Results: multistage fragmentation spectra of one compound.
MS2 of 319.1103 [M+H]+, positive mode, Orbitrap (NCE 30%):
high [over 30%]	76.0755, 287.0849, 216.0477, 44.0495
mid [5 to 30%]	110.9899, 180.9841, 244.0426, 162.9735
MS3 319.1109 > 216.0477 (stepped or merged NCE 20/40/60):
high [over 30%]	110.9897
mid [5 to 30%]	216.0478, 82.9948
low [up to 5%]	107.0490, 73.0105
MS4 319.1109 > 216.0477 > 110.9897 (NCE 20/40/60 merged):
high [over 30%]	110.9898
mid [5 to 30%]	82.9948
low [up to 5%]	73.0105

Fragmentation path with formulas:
C16H19N2O3S+ -(C4H9NO2)-> C12H10NOS+ -(C7H7N)-> C5H3OS+
{"formula": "C16H18N2O3S", "smiles": "COCCNC(=O)Cc1ccc(NC(=O)c2ccsc2)cc1"}
